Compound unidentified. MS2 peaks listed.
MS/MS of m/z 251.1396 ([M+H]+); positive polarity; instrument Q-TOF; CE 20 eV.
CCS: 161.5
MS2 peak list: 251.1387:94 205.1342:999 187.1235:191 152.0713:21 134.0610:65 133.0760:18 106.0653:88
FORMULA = C13H18N2O3
SMILES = CCc1ccnc(C(=O)NC(C(=O)O)C(C)C)c1
NAME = (2R)-2-[(4-ethylpyridin-2-yl)formamido]-3-methylbutanoic acid
